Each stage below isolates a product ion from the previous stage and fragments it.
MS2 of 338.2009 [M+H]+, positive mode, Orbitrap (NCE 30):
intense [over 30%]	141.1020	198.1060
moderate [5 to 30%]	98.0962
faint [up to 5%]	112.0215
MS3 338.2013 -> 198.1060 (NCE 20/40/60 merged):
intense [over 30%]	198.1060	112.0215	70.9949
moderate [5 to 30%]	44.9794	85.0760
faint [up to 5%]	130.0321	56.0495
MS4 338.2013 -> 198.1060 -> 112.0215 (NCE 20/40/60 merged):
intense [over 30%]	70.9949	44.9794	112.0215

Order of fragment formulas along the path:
C16H28N5OS+ -(C7H12N2O)-> C9H16N3S+ -(C4H10N2)-> C5H6NS+
formula: C16H27N5OS
smiles: Cc1nc(CN2CCN(C(=O)NC3CCN(C)CC3)CC2)cs1
